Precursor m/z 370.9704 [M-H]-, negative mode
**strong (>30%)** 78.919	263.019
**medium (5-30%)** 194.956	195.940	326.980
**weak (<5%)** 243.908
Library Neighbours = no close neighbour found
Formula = C13H13BrN2O4S
Neutral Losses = CO2 (carbon dioxide) to 326.980
Diagnostic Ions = 78.919 = bromide
Smiles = N#Cc1ccc(S(=O)(=O)N2CCCC(C(=O)O)C2)cc1Br
Instrument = Bruker timsTOF Pro 2
Collision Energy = 40 eV
Ccs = 170.0
